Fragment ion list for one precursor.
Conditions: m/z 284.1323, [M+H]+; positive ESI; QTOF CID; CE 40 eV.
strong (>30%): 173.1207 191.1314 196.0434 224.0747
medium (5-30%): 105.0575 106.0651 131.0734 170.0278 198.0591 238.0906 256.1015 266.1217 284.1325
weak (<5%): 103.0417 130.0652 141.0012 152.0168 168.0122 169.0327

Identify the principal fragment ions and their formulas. 266.1217 C14H20NO2S+, 238.0906 C12H16NO2S+, 224.0747 C11H14NO2S+, 198.0591 C9H12NO2S+, 196.0434 C9H10NO2S+, 191.1314 C12H17NO+, 173.1207 C12H15N+, 131.0734 C9H9N+
Which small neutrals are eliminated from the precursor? H2O (water) to 266.1217
Top-ranked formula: C14H21NO3S
Notes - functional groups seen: alcohol, aniline nitrogen, benzene ring, piperidine
What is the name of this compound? 1-[4-(ethanesulfonyl)phenyl]-4-methylpiperidin-3-ol
Best-matching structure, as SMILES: CCS(=O)(=O)c1ccc(N2CCC(C)C(O)C2)cc1
